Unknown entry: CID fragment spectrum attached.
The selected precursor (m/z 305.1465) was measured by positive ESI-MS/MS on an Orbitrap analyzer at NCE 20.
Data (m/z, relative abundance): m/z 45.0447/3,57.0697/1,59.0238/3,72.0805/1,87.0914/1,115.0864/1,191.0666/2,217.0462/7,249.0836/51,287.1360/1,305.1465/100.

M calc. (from [M+H]+): 305.1465 - 1.0073 = 304.1392 Da
Accurate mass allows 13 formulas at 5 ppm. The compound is C17H18F2N2O (+1.7 ppm, 9 rings plus double bonds).
Fragments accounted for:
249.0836 C13H11F2N2O+, loss of butene (C4H8)
217.0462 C13H7F2O+, loss of C4H12N2
45.0447 CH5N2+, loss of C16H14F2O
Candidate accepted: c1ccc(F)c(F)c1-c1ccc(C(=O)NNCCCC)cc1, C17H18F2N2O.
